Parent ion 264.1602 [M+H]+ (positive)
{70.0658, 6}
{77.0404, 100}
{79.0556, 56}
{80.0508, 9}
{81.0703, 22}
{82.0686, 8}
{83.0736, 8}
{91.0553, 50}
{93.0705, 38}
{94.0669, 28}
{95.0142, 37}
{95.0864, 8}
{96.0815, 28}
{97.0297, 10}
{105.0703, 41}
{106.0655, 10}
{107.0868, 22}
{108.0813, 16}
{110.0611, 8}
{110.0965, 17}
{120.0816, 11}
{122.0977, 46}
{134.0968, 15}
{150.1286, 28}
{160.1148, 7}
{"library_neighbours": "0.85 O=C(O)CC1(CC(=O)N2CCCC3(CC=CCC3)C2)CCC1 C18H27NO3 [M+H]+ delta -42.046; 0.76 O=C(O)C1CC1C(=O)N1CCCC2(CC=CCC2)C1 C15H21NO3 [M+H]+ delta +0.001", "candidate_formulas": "C15H21NO3 (+3.0 ppm), C13H23F2NS (+3.8 ppm), C10H22ClN5O (+6.2 ppm), C8H18FN7O2 (+8.8 ppm); 9 CHNOPSFCl formulas within 10 ppm", "formula": "C15H21NO3", "precursor_ion": "C15H22NO3+", "name": "1-{2-azaspiro[5.5]undec-8-ene-2-carbonyl}cyclopropane-1-carboxylic acid", "smiles": "O=C(O)C1(C(=O)N2CCCC3(CC=CCC3)C2)CC1", "instrument": "Bruker timsTOF Pro 2", "collision_energy": "60 eV", "ccs": "158.6"}
